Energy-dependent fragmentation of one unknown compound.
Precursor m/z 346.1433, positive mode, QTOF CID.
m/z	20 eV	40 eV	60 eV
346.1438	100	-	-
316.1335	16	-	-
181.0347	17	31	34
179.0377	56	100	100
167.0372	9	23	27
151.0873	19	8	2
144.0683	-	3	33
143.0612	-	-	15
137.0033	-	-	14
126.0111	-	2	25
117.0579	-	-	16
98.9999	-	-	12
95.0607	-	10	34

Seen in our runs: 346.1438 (C17H21ClN5O+) tops the low-energy scan, 179.0377 (C9H8ClN2+) tops the high-energy scan.
1. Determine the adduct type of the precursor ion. [M+H]+
2. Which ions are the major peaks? 316.1335 C16H19ClN5+, 179.0377 C9H8ClN2+, 167.0372 C8H8ClN2+, 151.0873 C8H11N2O+, 144.0683 C9H8N2+, 143.0612 C9H7N2+, 117.0579 C8H7N+, 95.0607 C5H7N2+
3. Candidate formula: C17H20ClN5O
4. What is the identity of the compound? (2S,3S)-N-[(5-chloro-1-methyl-1H-1,3-benzodiazol-2-yl)methyl]-2-(1-methyl-1H-pyrazol-5-yl)oxolan-3-amine
5. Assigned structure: Cn1nccc1C1OCCC1NCc1nc2cc(Cl)ccc2n1C
